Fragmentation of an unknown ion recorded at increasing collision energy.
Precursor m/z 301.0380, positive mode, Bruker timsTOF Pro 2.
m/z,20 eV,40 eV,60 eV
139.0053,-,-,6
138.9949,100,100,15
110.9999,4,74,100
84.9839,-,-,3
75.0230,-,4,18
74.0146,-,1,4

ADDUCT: [M+H]+
FRAGMENTS: 110.9999 C6H4Cl+; 75.0230 C6H3+
FORMULA: C15H9ClN2O3
SMILES: C(=O)(O)c1ccccc1-c1nnc(-c2cccc(Cl)c2)o1
